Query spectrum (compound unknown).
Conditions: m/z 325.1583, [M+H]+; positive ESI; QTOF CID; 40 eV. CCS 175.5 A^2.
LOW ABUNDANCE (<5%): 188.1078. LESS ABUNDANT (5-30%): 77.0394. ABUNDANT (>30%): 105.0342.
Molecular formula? C16H24N2O3S. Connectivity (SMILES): CCCCS(=O)(=O)NC1CCCN(C(=O)c2ccccc2)C1.
